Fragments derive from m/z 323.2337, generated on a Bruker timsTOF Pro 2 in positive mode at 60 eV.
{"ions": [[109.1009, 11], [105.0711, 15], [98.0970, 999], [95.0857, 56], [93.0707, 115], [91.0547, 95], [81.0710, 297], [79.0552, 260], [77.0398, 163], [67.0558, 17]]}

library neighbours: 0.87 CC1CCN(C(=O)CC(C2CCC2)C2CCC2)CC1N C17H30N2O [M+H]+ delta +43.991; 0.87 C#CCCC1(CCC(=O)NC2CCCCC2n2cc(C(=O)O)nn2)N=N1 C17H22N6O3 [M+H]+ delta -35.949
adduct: [M+H]+
neutral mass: 322.2256
candidate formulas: C18H30N2O3 (+2.4 ppm), C13H31ClN6O (+5.1 ppm), C18H30F4 (-6.0 ppm), C11H27FN8O2 (+7.2 ppm), C15H34N2O3S (-8.0 ppm); 14 CHNOPSFCl formulas within 10 ppm
formula: C18H30N2O3
fragments: 98.0970 C6H12N+; 93.0707 C7H9+; 81.0710 C6H9+; 79.0552 C6H7+; 77.0398 C6H5+
smiles: CC(=O)NC(CC1CCC1)C(=O)N1CCC12CCC(CO)CC2
